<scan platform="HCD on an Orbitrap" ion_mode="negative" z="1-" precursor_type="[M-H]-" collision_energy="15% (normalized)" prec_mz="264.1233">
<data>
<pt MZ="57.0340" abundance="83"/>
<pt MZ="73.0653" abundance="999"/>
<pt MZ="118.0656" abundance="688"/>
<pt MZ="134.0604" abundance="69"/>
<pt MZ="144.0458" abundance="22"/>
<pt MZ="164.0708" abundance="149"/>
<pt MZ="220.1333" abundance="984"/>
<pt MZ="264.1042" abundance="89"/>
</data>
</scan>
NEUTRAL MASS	265.1314
PRECURSOR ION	C14H18NO4-
FRAGMENTS	220.1333 C13H18NO2-, 164.0708 C9H10NO2-, 118.0656 C8H8N-, 73.0653 C4H9O-, 57.0340 C3H5O-
NEUTRAL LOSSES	CO2 (carbon dioxide) to 220.1333, C5H8O2 (C5H8O2 (Boc group as isobutene + CO2)) to 164.0708
FORMULA	C14H19NO4
RDBE	6
CLASS	Organic acids and derivatives / Carboxylic acids and derivatives
GROUPS	carboxylic acid; carbamate; benzene ring
NAME	boc-d-n-me-phg-oh
SMILES	CN(C(=O)OC(C)(C)C)C(C(=O)O)c1ccccc1
